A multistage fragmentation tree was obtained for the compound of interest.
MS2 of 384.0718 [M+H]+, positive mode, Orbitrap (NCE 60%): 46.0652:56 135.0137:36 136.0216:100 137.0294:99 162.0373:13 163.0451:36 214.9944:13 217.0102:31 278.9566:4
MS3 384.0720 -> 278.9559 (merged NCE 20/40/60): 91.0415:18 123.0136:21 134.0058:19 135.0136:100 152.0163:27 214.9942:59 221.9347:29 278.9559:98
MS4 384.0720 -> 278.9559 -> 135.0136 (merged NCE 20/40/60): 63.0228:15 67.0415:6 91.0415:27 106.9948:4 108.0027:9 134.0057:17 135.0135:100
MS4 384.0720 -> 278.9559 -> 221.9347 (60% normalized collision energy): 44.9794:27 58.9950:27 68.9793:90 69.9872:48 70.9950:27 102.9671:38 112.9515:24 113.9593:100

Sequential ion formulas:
C12H22N3O5S3+ -(C5H15NO)-> C7H7N2O4S3+ -(H2NO4S2)-> C7H5NS+
C12H22N3O5S3+ -(C5H15NO)-> C7H7N2O4S3+ -(C2H3NO)-> C5H4NO3S3+
Formula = C12H21N3O5S3
Smiles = CCNC1CN(CCCOC)S(=O)(=O)c2sc(S(N)(=O)=O)cc21
Name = Brinzolamide
